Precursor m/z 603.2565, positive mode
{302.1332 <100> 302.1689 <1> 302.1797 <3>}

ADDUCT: [2M+H]+
FORMULA: C16H19N3OS
FRAGMENTS: 302.1332 C16H20N3OS+
INSTRUMENT: Bruker timsTOF Pro 2
COLLISION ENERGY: 20 eV
CCS: 249.7
